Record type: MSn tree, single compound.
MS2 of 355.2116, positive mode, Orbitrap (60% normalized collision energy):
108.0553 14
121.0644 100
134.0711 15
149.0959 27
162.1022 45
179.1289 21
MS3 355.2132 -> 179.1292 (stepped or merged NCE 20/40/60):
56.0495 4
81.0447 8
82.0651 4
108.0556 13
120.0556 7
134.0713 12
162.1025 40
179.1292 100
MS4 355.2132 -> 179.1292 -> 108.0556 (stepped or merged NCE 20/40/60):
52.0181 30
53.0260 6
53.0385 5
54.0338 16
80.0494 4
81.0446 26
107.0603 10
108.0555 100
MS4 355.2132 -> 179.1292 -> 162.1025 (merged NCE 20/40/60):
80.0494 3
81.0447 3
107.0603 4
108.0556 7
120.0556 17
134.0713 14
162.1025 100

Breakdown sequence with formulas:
C20H27N4O2+ -(C11H12O2)-> C9H15N4+ -(C4H9N)-> C5H6N3+
C20H27N4O2+ -(C11H12O2)-> C9H15N4+ -(H3N)-> C9H12N3+
Adduct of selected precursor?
[M+H]+
Proposed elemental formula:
C20H26N4O2
Proposed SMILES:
CCC(C(=O)NC1CCCN(c2cccnn2)C1)c1ccc(OC)cc1
